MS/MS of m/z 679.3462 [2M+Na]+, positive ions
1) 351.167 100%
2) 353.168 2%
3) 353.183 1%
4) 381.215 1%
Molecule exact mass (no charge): 328.1787. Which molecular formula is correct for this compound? C19H24N2O3. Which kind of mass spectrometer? Bruker timsTOF Pro 2. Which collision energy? 20 eV. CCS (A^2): 263.9.
